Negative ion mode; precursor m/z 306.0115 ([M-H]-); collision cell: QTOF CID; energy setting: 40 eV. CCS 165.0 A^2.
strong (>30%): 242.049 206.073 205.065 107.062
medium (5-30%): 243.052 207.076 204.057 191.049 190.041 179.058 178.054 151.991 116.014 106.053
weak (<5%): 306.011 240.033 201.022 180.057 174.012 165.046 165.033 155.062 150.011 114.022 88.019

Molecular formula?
C13H10ClN3O2S
Can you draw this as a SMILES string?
Cc1cc(NS(=O)(=O)c2ccc(C#N)c(Cl)c2)ccn1
